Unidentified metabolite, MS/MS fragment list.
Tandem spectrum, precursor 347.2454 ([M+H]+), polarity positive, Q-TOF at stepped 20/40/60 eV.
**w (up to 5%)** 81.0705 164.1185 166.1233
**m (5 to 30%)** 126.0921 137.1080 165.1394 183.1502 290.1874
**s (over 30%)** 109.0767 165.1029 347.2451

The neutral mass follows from [M+H]+ as 347.2454 - 1.0073 = 346.2381 Da.
10 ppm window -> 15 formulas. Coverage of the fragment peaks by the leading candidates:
C16H31FN4O3 +0.3 ppm, 66%
C17H35N2O3P -1.2 ppm, 66%
C19H30N4O2 +3.6 ppm, 100%
C12H27FN10O +8.1 ppm, 93%
C19H30N4O2 is favoured by the fragmentation data (+3.6 ppm; RDBE 7).
Peak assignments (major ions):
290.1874 C16H24N3O2+, loss of C3H7N
183.1502 C10H19N2O+, loss of C9H12N2O
165.1029 C9H13N2O+, loss of C10H18N2O
126.0921 C7H12NO+, loss of C12H19N3O
109.0767 C6H9N2+, loss of C13H22N2O2
It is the C19H30N4O2 compound drawn as N(C(=O)C1CCCC(NC(=O)C(C)Cc2c(C)n[nH]c2C)C1)C1CC1.
